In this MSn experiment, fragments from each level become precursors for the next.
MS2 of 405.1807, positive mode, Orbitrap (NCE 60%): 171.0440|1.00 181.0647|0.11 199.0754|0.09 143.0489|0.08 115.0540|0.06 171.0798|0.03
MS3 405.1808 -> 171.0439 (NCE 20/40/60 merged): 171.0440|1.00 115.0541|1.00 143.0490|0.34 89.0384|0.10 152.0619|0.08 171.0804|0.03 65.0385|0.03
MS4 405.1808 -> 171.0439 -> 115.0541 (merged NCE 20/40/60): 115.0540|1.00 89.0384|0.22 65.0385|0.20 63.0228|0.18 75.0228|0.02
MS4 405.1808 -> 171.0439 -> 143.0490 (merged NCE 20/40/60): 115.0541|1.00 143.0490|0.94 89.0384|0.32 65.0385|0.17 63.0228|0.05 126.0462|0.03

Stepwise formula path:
C24H25N2O4+ -(C13H18N2O2)-> C11H7O2+ -(C2O2)-> C9H7+
C24H25N2O4+ -(C13H18N2O2)-> C11H7O2+ -(CO)-> C10H7O+
Determine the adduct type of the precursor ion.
[M+H]+
Top-ranked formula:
C24H24N2O4
Structure, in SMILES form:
CCOc1ccc2ccccc2c1C(=O)Nc1ccc(N2CCCC2=O)c(OC)c1
